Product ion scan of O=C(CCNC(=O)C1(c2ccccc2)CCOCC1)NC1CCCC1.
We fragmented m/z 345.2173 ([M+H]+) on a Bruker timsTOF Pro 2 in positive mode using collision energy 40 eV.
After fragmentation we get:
{"ions": {"91.0550": 51, "103.0552": 12, "105.0708": 28, "117.0709": 31, "131.0866": 60, "140.1079": 10, "143.0867": 43, "161.0971": 100}}
Collision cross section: 191.8
